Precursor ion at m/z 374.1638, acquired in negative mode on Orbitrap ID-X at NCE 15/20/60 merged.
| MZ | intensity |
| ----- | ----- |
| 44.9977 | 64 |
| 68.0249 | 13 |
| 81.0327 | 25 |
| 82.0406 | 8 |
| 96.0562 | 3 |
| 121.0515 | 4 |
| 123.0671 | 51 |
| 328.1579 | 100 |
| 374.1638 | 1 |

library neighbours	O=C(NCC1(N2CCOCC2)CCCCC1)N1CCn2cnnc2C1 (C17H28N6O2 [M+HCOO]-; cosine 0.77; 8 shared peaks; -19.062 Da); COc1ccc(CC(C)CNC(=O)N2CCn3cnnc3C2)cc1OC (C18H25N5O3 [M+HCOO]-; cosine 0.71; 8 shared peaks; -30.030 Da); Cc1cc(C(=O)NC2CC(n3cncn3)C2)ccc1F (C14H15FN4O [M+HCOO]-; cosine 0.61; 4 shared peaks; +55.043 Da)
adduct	[M+HCOO]-
candidate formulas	C9H22ClF2N9 (+0.4 ppm), C17H20FN5O (+1.2 ppm), C9H27N7O2S2 (-3.5 ppm), C20H19N5 (+4.7 ppm); 16 CHNOPSFCl formulas within 5 ppm
formula	C17H20FN5O
fragments	328.1579 C17H19FN5O-; 123.0671 C5H7N4-; 82.0406 C3H4N3-; 81.0327 C3H3N3-; 68.0249 C2H2N3-
groups	urea; benzene ring; aryl fluoride
name	N-({1-[(4-fluorophenyl)methyl]cyclopropyl}methyl)-5H,6H,7H,8H-[1,2,4]triazolo[1,5-a]pyrazine-7-carboxamide
smiles	O=C(NCC1(Cc2ccc(F)cc2)CC1)N1CCn2ncnc2C1
